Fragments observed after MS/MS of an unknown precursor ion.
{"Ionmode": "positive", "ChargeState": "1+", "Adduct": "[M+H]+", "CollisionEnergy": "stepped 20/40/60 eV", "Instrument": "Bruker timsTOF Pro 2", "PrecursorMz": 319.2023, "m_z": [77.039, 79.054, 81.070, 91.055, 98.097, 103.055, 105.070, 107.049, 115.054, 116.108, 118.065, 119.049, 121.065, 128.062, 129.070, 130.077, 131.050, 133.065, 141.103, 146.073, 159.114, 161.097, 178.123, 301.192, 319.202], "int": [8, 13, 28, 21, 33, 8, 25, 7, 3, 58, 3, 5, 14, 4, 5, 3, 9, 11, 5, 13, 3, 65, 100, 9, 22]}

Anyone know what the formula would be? C18H26N2O3
Compound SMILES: COc1ccccc1C1(CNC(=O)NCC2CCCC2O)CC1
